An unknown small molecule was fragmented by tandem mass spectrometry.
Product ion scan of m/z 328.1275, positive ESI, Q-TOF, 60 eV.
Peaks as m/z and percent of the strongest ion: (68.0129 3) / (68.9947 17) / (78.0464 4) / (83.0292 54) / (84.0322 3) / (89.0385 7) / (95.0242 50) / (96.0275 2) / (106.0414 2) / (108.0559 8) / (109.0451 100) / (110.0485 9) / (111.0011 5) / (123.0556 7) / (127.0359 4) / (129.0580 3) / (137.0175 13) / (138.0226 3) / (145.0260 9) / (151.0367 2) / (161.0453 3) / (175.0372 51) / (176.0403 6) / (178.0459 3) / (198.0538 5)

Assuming [M+H]+, subtracting the adduct gives 328.1275 - 1.0073 = 327.1202 Da for the neutral.
Got 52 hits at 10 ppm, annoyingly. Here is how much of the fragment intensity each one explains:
C8H16F3N9S +0.2 ppm, 98%
C12H17F4N3O3 -1.2 ppm, 97%
C15H16F3N3O2 +2.3 ppm, 99%
Most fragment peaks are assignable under C15H16F3N3O2, so it is kept (+2.3 ppm, RDBE 8).
Explained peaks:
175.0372 C8H6F3O+, loss of C7H11N3O
145.0260 C7H4F3+, loss of C8H13N3O2
123.0556 C6H7N2O+, loss of C9H10F3NO
108.0559 C5H6N3+, loss of C10H11F3O2
95.0242 C4H3N2O+, loss of C11H14F3NO
89.0385 C7H5+, loss of C8H12F3N3O2
68.9947 CF3+, loss of C14H17N3O2
Formula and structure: C15H16F3N3O2; CCn1cc(C(=O)N(C)Cc2cccc(OC(F)(F)F)c2)cn1
